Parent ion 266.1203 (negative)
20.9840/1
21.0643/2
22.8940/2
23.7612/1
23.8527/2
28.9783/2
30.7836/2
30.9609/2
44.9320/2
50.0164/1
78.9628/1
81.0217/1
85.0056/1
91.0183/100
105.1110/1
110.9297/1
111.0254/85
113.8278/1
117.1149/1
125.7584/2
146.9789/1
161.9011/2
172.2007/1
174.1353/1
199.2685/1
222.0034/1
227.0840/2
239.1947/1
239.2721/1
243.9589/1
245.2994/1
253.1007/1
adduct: [M-H]-
neutral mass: 267.1271
formula: C14H18FNO3
fragments: 111.0254 C6H4FO-; 91.0183 C6H3O-
smiles: O=C(NC1CCCCC1CO)c1ccc(F)c(O)c1
instrument: Bruker timsTOF Pro 2
collision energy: 60 eV
ccs: 179.3
